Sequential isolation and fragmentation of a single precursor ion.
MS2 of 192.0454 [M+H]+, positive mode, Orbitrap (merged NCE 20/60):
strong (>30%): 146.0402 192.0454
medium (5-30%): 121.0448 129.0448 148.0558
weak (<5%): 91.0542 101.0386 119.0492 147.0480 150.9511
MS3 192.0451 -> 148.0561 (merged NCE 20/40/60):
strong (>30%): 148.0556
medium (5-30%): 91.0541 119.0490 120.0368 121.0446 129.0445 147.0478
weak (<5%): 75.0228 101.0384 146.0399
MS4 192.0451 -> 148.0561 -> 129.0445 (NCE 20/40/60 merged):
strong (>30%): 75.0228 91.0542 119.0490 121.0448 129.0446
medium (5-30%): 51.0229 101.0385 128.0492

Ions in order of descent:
C10H7FNO2+ -(CO2)-> C9H7FN+
Q: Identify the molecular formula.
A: C10H6FNO2
Q: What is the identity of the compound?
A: 6-fluoroisoquinoline-8-carboxylic acid
Q: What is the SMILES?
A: O=C(O)c1cc(F)cc2ccncc12
